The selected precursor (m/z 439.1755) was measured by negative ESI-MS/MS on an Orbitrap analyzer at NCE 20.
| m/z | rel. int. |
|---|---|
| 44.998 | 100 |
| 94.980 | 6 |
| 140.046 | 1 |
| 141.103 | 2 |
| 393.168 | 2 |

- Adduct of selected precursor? [M+HCOO]-
- Formula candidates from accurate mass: C19H27ClN4O3 (+0.3 ppm), C24H26O5 (-1.8 ppm), C15H28FN4O5P (-2.1 ppm); 55 CHNOPSFCl formulas within 5 ppm
- Best-fit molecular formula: C19H27ClN4O3
- Best-matching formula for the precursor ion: C20H28ClN4O5-
- SMILES: C1CN(C(=O)NC2CCN(c3cc(Cl)ccc3OC)C2)CCC1CC(N)=O
